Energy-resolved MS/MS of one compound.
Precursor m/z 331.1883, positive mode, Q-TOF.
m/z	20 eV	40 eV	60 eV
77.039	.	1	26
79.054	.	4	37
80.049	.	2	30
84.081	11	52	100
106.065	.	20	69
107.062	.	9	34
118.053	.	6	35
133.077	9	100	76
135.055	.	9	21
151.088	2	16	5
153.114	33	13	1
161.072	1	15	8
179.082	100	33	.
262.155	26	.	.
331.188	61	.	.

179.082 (C9H11N2O2+) rules the low-energy spectrum, and 84.081 (C5H10N+) rules the high-energy one.
1. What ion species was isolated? [M+H]+
2. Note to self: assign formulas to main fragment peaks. 262.155 C14H20N3O2+, 179.082 C9H11N2O2+, 161.072 C9H9N2O+, 153.114 C7H13N4+, 151.088 C8H11N2O+, 135.055 C7H7N2O+, 133.077 C8H9N2+, 118.053 C7H6N2+
3. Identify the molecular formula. C16H22N6O2
4. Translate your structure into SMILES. O=C(c1c[nH]nc1C1CCOCC1)N1CCCC(n2ccnn2)C1
